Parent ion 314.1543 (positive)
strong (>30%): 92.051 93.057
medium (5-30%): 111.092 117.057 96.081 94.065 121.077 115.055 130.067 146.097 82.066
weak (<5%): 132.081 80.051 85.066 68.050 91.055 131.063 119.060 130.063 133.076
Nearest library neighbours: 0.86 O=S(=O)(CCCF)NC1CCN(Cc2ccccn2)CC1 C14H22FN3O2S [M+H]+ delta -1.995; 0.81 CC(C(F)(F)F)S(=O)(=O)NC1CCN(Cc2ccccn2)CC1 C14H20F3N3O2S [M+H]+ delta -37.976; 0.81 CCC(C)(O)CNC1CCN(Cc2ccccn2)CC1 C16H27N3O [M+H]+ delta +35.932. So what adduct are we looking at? [M+H]+. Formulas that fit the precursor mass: C14H23N3O3S (+3.2 ppm), C11H21F2N3O5 (+6.7 ppm), C11H19N7O4 (-9.0 ppm); 33 CHNOPSFCl formulas within 10 ppm. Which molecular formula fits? C14H23N3O3S. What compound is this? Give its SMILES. COCCS(=O)(=O)NC1CCN(Cc2ccccn2)CC1. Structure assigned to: 2-methoxy-N-{1-[(pyridin-2-yl)methyl]piperidin-4-yl}ethane-1-sulfonamide. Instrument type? Bruker timsTOF Pro 2. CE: 60 eV. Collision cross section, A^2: 173.3.
